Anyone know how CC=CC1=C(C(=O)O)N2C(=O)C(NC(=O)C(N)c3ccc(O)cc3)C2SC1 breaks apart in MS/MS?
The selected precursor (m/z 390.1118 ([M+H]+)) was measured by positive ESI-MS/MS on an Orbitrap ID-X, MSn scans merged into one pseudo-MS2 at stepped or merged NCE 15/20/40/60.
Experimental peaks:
weak: 95.0490; 122.0596; 186.0581. medium: 58.9949; 65.0385; 85.0395; 86.0057; 110.0058; 111.0261; 114.0006; 138.0371; 140.0703; 207.0762; 208.0424. strong: 44.9793; 67.0541; 94.0650; 113.0344; 166.0321; 184.0425.
